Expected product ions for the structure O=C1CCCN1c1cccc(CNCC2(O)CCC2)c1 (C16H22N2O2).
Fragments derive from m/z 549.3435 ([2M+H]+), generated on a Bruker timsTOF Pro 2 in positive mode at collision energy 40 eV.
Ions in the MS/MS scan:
[174.0911,35]
[257.1656,83]
[258.1756,5]
[275.1766,100]
